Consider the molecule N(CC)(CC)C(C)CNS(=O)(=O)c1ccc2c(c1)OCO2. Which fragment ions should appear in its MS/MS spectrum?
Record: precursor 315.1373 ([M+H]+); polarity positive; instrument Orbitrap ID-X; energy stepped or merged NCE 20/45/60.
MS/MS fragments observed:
tall: 315.1374 [C14H23N2O4S+], 114.1275 [C7H16N+], 184.9903 [C7H5O4S+], 121.0282 [C7H5O2+]
medium: 137.0232, 149.0345, 86.0961 [C5H12N+], 74.0961 [C4H12N+], 65.0383 [C5H5+], 58.0649 [C3H8N+], 139.0389
short: 242.0481 [C10H12NO4S+], 109.0282 [C6H5O2+], 100.1118 [C6H14N+]
